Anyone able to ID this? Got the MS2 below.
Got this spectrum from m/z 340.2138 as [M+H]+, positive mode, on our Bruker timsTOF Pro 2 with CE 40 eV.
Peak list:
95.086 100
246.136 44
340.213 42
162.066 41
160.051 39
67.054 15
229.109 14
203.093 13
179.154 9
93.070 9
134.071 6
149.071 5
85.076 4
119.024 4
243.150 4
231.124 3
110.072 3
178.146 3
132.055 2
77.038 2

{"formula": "C19H25N5O", "smiles": "Cc1nnc2ccc(C(=O)N3CCN(C4CC5CCC4C5)CC3)cn12"}
